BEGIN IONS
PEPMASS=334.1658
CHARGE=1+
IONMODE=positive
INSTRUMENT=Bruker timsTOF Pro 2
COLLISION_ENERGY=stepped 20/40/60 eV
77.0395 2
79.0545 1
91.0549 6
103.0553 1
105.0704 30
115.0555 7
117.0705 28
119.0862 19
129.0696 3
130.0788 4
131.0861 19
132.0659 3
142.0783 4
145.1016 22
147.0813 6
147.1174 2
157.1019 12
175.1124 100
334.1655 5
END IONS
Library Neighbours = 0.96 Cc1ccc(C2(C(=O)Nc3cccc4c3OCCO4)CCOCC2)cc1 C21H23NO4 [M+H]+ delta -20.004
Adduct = [M+H]+
Candidate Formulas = C13H26F3NO3S (-0.1 ppm), C19H27NS2 (+0.1 ppm), C18H23NO5 (+2.7 ppm), C16H28FNOS2 (-3.3 ppm), C8H25Cl2N9O (+7.8 ppm); 33 CHNOPSFCl formulas within 10 ppm
Formula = C18H23NO5
Fragments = 175.1124 C12H15O+, 157.1019 C12H13+, 145.1016 C11H13+, 131.0861 C10H11+, 119.0862 C9H11+, 117.0705 C9H9+, 115.0555 C9H7+, 105.0704 C8H9+
Rdbe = 8
Groups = carboxylic acid, amide, benzene ring, morpholine
Name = 4-[4-(4-methylphenyl)oxane-4-carbonyl]morpholine-2-carboxylic acid
Smiles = Cc1ccc(C2(C(=O)N3CCOC(C(=O)O)C3)CCOCC2)cc1
